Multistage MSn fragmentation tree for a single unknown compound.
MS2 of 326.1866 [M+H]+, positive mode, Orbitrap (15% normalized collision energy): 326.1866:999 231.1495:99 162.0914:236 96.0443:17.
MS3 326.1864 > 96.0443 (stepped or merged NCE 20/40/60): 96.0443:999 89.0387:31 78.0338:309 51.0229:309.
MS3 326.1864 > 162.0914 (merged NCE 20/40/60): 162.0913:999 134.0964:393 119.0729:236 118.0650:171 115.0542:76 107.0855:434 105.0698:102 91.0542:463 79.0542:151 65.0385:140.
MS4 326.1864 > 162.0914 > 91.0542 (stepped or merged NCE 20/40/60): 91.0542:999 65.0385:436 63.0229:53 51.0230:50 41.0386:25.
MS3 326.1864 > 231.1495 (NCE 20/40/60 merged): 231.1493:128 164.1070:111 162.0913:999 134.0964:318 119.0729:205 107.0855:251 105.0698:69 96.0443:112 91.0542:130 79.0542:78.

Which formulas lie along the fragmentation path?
C19H24N3O2+ -(C14H18N2O)-> C5H6NO+
C19H24N3O2+ -(C9H12N2O)-> C10H12NO+
C19H24N3O2+ -(C5H5NO)-> C14H19N2O+
Assigned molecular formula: C19H23N3O2
Predicted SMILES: Cc1nc(C(C)C)ccc1C(=O)N1CCC(Oc2ccccn2)C1
